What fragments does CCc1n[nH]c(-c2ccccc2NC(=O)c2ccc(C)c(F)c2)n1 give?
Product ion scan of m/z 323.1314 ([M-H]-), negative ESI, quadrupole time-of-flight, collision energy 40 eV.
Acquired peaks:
mz_array = [250.0786,213.0783,276.0823,109.0452,323.1309,156.0331,170.0723,157.0404]
intensity_array = [100,98,36,28,18,17,16,15]
Collision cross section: 244.5
